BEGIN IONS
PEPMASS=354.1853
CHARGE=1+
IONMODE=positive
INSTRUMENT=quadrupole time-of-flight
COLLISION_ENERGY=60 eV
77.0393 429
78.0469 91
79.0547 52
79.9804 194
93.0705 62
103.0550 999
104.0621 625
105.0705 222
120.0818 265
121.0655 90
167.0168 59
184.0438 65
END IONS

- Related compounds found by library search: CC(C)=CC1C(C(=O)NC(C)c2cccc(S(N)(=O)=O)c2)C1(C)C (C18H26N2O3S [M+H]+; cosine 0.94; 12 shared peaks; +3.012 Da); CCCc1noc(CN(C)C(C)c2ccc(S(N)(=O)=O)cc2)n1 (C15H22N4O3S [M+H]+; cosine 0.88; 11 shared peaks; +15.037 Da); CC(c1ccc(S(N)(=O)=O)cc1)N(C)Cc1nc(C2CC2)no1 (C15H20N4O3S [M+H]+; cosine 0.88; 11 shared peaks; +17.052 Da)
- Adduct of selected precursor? [M+H]+
- Neutral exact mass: 353.1773
- What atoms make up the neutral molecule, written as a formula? C17H27N3O3S
- Fragmentation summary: 104.0621 C8H8+, 103.0550 C8H7+, 77.0393 C6H5+
- Structure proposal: CC(NC(=O)NC1CCCCCCC1)c1cccc(S(N)(=O)=O)c1
